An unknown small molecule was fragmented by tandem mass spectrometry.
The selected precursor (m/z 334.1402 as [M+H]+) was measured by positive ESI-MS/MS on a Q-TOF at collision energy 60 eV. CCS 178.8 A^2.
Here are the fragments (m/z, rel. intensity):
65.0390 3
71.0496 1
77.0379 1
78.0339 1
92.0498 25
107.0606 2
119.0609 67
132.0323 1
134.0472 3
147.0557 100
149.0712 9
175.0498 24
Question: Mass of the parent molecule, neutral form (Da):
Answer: 333.1325
Question: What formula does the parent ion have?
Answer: C16H20N3O5+
Question: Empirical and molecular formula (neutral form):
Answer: C16H19N3O5
Question: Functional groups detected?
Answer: carboxylic acid; amide; benzene ring; imidazole
Question: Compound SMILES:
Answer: Cn1c(=O)[nH]c2ccc(C(=O)NC3(CC(=O)O)CCOCC3)cc21
